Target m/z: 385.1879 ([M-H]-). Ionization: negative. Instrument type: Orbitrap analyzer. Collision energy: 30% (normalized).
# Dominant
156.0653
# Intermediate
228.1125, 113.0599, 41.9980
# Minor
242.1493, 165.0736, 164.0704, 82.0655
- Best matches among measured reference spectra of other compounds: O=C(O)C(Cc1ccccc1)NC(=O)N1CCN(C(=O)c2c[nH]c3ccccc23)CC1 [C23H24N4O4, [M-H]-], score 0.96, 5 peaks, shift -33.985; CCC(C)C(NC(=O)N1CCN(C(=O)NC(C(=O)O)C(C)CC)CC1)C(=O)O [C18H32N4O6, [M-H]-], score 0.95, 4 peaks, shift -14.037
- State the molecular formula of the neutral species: C20H26N4O4
- What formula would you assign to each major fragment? 41.9980 CNO-
- Diagnostic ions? 41.9980 = cyanate
- Resolved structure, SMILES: CCC(C)C(NC(=O)N1CCN(C(=O)c2cc3ccccc3[nH]2)CC1)C(=O)O
